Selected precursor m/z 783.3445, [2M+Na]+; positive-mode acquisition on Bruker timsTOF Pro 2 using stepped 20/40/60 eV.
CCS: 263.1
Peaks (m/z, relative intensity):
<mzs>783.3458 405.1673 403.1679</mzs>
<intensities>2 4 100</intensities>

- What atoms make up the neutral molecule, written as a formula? C19H28N2O4S
